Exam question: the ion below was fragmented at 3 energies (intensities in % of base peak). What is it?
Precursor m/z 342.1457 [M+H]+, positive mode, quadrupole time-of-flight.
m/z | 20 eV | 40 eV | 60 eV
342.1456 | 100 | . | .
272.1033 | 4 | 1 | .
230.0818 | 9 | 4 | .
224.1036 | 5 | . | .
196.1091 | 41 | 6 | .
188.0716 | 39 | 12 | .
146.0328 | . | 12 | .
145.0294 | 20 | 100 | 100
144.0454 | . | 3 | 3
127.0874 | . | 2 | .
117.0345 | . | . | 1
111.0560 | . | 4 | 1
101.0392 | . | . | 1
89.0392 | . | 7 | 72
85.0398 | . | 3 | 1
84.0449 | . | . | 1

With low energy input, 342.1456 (C18H20N3O4+) is the prominent product ion; with high energy input, 145.0294 (C9H5O2+) is.
Formula	C18H19N3O4
Smiles	CC(C)c1nnc(C2CN(C(=O)c3cc4ccccc4o3)CCO2)o1
